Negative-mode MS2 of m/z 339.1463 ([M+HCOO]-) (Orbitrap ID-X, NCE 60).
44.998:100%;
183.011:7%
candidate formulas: C17H18N4O (+0.1 ppm), C9H19F5N4O (+0.7 ppm), C9H20ClFN8 (-0.9 ppm), C14H19FN4O2 (-3.8 ppm), C16H22O5 (+4.7 ppm); 10 CHNOPSFCl formulas within 5 ppm
formula: C17H18N4O
rdbe: 11
smiles: O=C(NC1CC(Cn2cccn2)C1)c1cc2ccccn2c1
